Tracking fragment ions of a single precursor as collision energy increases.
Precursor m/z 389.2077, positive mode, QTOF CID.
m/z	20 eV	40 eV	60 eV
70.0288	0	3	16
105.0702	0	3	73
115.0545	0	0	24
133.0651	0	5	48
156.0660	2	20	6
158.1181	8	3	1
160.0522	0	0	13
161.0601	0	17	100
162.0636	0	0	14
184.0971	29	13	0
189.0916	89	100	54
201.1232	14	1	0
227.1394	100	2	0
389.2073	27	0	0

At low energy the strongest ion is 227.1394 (C11H19N2O3+), but at high energy 161.0601 (C10H9O2+) outgrows it.
Selected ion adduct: [M+H]+
Top-ranked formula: C21H28N2O5
Structural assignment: CCOc1cccc2cc(C(C)NC(=O)N3CCOC4(CCOCC4)C3)oc12
